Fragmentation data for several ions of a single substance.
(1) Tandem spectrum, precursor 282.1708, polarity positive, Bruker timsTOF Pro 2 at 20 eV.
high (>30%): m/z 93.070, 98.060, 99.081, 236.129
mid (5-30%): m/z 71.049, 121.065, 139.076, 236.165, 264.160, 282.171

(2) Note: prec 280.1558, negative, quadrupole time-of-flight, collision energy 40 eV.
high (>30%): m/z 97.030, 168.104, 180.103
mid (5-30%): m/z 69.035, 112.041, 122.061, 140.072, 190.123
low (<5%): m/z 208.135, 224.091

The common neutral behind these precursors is 281.1635 from 282.1708 as [M+H]+; 281.1631 from 280.1558 as [M-H]-.
{"formula": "C15H23NO4", "fragments": "from the [M-H]- precursor, 180.103 C10H14NO2-; 168.104 C9H14NO2-; 122.061 C7H8NO-; 112.041 C5H6NO2-; 97.030 C5H5O2-", "smiles": "CCOC1(C(=O)NC2CC3CC(C(=O)O)CC32)CCC1"}
